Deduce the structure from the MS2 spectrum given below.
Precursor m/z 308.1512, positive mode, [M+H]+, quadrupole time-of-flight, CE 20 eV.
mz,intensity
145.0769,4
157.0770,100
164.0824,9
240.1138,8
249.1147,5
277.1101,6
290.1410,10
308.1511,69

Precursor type [M+H]+; M(neutral) = 308.1512 - 1.0073 = 307.1439 Da.
With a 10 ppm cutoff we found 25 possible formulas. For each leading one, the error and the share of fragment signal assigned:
C14H18FN5O2 -1.7 ppm, 94%
C17H17N5O +2.0 ppm, 100%
C15H22N3O2P -3.4 ppm, 94%
C16H22ClN3O -4.0 ppm, 94%
C9H21N7O3S +4.1 ppm, 91%
Best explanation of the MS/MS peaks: C17H17N5O (+2.0 ppm, RDBE 12).
Diagnostic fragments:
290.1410 C17H16N5+, loss of water (H2O)
277.1101 C16H13N4O+, loss of methylamine (CH5N)
249.1147 C15H13N4+, loss of C2H5NO
240.1138 C14H14N3O+, loss of C3H4N2
164.0824 C8H10N3O+, loss of C9H8N2
157.0770 C10H9N2+, loss of C7H9N3O
145.0769 C9H9N2+, loss of C8H9N3O
Substructures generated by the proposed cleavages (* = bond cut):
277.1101 *C(=O)c1cccc(NCc2ccc(-n3cccn3)cc2)n1
249.1147 *c1cccc(NCc2ccc(-n3cccn3)cc2)n1
240.1138 *c1ccc(CNc2cccc(C(=O)NC)n2)cc1
164.0824 *CNc1cccc(C(=O)NC)n1
Result: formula C17H17N5O, SMILES CNC(=O)c1cccc(NCc2ccc(-n3cccn3)cc2)n1
